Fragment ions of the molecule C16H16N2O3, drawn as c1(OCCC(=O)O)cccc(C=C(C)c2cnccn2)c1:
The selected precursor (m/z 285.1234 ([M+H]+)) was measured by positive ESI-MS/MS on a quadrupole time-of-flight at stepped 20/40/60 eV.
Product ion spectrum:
m/z (Th) & int & Ion \\
285.124 & 100 & C16H17N2O3+ \\
267.113 & 35 & C16H15N2O2+ \\
249.103 & 46 & C16H13N2O+ \\
223.087 & 23 & C14H11N2O+ \\
211.087 & 27 & C13H11N2O+ \\
195.092 & 27 & C13H11N2+ \\
183.092 & 34 & C12H11N2+ \\
